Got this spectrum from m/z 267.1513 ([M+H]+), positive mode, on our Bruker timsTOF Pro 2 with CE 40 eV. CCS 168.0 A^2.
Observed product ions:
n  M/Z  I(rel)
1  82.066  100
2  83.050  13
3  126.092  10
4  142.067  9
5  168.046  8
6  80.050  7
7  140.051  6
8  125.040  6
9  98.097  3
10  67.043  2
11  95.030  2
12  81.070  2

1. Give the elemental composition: C14H19FN2O2
2. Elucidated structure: COc1cc(F)cc(NC(=O)CC2CCNCC2)c1
